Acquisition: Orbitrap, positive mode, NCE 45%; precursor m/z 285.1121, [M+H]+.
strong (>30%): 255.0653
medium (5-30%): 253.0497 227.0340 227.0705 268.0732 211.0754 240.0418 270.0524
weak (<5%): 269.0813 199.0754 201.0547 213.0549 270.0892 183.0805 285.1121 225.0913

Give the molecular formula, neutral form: C17H16O4. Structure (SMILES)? o1c(=O)ccc2c(OC)c3ccoc3c(C(C)(C)C=C)c12. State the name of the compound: Furopinnarin. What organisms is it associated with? Ruta pinnata.
